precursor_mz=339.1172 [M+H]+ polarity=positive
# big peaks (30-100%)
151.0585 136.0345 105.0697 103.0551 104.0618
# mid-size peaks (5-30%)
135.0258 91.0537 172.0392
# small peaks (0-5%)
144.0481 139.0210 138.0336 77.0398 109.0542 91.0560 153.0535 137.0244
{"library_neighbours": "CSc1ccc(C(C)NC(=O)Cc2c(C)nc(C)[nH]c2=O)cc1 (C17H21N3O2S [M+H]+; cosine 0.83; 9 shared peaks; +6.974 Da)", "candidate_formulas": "C19H18N2O2S (+3.0 ppm), C11H14N8O5 (+3.6 ppm), C16H22N2O2S2 (-6.9 ppm), C20H19O3P (+8.1 ppm); 79 CHNOPSFCl formulas within 10 ppm", "formula": "C19H18N2O2S", "fragments": "151.0585 C9H11S+, 136.0345 C8H8S+, 105.0697 C8H9+", "smiles": "CSCC(NC(=O)c1cc2ccccc2c(=O)[nH]1)c1ccccc1", "instrument": "Bruker timsTOF Pro 2", "collision_energy": "40 eV", "ccs": "181.1"}
